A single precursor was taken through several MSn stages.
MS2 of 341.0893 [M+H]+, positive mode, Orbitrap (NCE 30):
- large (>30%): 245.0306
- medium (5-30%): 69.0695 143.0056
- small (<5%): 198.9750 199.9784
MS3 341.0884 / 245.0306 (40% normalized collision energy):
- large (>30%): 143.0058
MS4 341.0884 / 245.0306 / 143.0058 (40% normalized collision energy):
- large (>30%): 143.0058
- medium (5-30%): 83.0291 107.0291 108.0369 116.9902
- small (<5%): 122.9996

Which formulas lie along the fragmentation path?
C16H19ClFN2OS+, minus C6H8O gives C10H11ClFN2S+, minus C3H6N2S gives C7H5ClF+
1. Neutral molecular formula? C16H18ClFN2OS
2. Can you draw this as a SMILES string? O=C(C1CCCC1)N1CCN=C1SCc1c(F)cccc1Cl
